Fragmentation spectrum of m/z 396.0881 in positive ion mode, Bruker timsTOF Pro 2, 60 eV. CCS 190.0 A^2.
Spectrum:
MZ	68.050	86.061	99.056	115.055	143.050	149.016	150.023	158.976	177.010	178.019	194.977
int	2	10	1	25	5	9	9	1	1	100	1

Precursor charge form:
[M+H]+
Precursor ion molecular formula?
C18H20Cl2N3O3+
Fragment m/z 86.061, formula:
C4H8NO+
Loss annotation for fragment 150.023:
C9H13ClN3O3
Which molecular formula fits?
C18H19Cl2N3O3
What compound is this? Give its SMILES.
CCc1nnc(C2CC(O)CN2C(=O)C2CC2c2cccc(Cl)c2Cl)o1
